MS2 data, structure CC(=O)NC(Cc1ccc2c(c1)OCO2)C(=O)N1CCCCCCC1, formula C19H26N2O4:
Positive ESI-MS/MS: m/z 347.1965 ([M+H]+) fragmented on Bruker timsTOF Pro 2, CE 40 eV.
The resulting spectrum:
>30%: m/z 114.1283 [C7H16N+], 164.0710 [C9H10NO2+]
5-30%: m/z 106.0655 [C7H8N+], 134.0606 [C8H8NO+], 174.0556 [C10H8NO2+], 175.0391 [C10H7O3+], 192.0661 [C10H10NO3+]
<5%: m/z 206.0820 [C11H12NO3+]
CCS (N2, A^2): 179.7
